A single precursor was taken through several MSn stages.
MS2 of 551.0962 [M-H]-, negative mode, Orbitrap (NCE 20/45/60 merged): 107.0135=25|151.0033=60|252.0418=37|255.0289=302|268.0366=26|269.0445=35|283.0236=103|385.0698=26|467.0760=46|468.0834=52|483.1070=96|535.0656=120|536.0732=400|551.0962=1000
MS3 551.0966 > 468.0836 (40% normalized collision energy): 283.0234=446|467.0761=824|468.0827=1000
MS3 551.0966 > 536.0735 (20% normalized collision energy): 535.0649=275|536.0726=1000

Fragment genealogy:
C31H19O10- -(CH3)-> C30H16O10-
1. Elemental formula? C31H20O10
2. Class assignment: Flavonoids / Biflavonoids and polyflavonoids
3. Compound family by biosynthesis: Shikimates and Phenylpropanoids; Flavonoids
4. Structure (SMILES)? c1c(-c2ccc(Oc3cc(-c4cc(=O)c5c(O)cc(O)cc5o4)ccc3OC)cc2)oc2cc(O)cc(O)c2c1=O
5. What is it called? 4'-O-Methylochnaflavone
6. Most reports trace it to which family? Ochnaceae
